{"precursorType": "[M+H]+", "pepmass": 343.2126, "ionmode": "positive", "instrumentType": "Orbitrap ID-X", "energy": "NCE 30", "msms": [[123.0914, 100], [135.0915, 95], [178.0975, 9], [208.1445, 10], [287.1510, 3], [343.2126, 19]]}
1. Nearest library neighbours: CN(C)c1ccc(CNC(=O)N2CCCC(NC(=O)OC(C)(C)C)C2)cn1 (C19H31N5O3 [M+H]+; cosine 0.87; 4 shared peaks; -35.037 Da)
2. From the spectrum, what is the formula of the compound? C19H26N4O2
3. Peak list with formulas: 178.0975 C9H12N3O+; 135.0915 C8H11N2+; 123.0914 C7H11N2+
4. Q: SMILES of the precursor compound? c1cc(NC(=O)NCc2cnn3c2CCCC3)ccc1OCCCC
